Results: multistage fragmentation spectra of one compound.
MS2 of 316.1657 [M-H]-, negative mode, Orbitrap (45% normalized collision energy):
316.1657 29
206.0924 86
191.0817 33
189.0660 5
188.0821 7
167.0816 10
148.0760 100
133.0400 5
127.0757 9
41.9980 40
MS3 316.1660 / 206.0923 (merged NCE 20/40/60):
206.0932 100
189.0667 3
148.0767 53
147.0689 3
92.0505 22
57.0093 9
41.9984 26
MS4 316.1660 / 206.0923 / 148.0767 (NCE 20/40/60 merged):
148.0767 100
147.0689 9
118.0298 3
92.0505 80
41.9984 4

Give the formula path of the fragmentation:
C17H22N3O3-, minus C7H10O gives C10H12N3O2-, minus CH2N2O gives C9H10NO-
formula: C17H23N3O3
smiles: CCC(=O)Nc1ccc(C(=O)NNC(=O)C2CCCCC2)cc1
